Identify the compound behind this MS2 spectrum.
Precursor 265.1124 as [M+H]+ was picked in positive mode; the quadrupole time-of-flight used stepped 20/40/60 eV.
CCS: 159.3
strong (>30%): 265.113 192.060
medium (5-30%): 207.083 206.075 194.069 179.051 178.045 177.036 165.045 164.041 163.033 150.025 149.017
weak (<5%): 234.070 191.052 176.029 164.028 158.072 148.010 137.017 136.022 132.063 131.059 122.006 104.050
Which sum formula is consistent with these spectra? C12H16N4OS. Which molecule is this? 2-({6-ethylthieno[2,3-d]pyrimidin-4-yl}(methyl)amino)-N-methylacetamide. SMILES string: CCc1cc2c(N(C)CC(=O)NC)ncnc2s1.
